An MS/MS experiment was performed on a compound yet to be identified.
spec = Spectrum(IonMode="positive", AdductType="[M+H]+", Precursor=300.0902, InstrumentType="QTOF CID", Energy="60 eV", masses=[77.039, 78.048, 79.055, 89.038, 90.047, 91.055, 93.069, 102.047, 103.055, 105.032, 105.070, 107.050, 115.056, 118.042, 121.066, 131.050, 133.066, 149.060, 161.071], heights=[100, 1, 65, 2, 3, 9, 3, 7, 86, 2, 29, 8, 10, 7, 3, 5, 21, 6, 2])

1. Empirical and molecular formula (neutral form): C13H17NO5S
2. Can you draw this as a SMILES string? O1c2ccc(S(=O)(=O)N(C)C(C)C(=O)O)cc2CC1C
